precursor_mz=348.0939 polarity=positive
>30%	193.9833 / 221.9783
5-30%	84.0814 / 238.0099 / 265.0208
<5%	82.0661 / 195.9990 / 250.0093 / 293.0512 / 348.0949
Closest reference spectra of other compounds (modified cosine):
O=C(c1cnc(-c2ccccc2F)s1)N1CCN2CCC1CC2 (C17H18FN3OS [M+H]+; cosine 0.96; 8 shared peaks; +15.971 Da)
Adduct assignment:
[M+H]+
Q: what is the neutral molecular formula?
C17H18ClN3OS
Peak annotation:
265.0208 C12H10ClN2OS+; 221.9783 C10H5ClNOS+; 193.9833 C9H5ClNS+
Characteristic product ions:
84.0814 = tetrahydropyridinium (piperidine type)
Best-matching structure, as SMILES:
O=C(c1cnc(-c2ccccc2Cl)s1)N1CCN2CCC1CC2
Which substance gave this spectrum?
4-[2-(2-chlorophenyl)-1,3-thiazole-5-carbonyl]-1,4-diazabicyclo[3.2.2]nonane
Which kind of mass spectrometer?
Bruker timsTOF Pro 2
Collision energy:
40 eV
Collision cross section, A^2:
189.0
